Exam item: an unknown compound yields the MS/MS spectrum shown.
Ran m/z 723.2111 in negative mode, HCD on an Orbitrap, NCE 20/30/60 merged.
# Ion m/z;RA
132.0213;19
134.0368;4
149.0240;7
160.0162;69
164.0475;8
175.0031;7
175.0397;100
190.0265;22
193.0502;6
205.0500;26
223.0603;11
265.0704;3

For [M-H]- the neutral molecule weighs 723.2111 + 1.0073 = 724.2184.
766 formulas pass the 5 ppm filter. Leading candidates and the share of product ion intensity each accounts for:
C29H44N2O15S2 +0.1 ppm, 100%
C42H28N8O5 +0.2 ppm, 100%
C44H31F3N2O5 -0.2 ppm, 100%
C33H40O18 -4.3 ppm, 100%
Tied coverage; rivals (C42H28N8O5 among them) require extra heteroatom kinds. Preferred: C33H40O18, -4.3 ppm, RDBE 14.
With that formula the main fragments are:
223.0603 C11H11O5-, loss of C22H28O13
205.0500 C11H9O4-, loss of C22H30O14
190.0265 C10H6O4-, loss of C23H33O14
175.0397 C10H7O3-, loss of C23H32O15
164.0475 C9H8O3-, loss of C24H31O15
160.0162 C9H4O3-, loss of C24H35O15
132.0213 C8H4O2-, loss of C25H35O16
Assign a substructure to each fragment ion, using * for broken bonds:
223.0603 *OC(=O)C=Cc1cc(OC)c(O)c(OC)c1
205.0500 *C(=O)C=Cc1cc(OC)c(O)c(OC)c1
175.0397 *C(=O)C=Cc1ccc(O)c(OC)c1
132.0213 *C=Cc1ccc(O)c(O*)c1
NPClassifier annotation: Shikimates and Phenylpropanoids; Phenylpropanoids (C6-C3)
This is 1-Sinapoyl-2-feruloylgentiobiose (C33H40O18): COc1cc(C=CC(=O)OC2C(OC(=O)C=Cc3cc(OC)c(O)c(OC)c3)OC(COC3OC(CO)C(O)C(O)C3O)C(O)C2O)ccc1O
